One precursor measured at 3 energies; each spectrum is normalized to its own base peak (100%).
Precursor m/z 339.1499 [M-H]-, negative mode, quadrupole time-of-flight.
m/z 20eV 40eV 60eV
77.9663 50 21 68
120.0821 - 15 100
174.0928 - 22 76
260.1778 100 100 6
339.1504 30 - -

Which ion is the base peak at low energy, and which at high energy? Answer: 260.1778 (C15H22N3O-) and 120.0821 (C8H10N-), respectively.
List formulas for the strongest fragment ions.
260.1778 C15H22N3O-, 174.0928 C11H12NO-, 120.0821 C8H10N-, 77.9663 NO2S-
Predicted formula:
C15H24N4O3S
SMILES:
Cc1cc(NC(=O)C(C)N2CCN(S(N)(=O)=O)CC2)ccc1C
